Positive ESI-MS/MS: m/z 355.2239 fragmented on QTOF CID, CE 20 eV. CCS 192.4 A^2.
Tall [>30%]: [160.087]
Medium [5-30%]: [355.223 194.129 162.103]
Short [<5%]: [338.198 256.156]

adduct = [M+H]+
formula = C19H26N6O
name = (2R,3S)-N-({1,3-dimethyl-1H-pyrazolo[3,4-b]pyridin-5-yl}methyl)-2-(1-ethyl-1H-pyrazol-4-yl)oxan-3-amine
smiles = CCn1cc(C2OCCCC2NCc2cnc3c(c2)c(C)nn3C)cn1
